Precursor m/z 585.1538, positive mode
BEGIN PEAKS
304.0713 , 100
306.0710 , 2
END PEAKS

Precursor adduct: [2M+Na]+. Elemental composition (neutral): C14H16ClNO3. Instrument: Bruker timsTOF Pro 2. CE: 20 eV. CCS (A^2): 230.9.
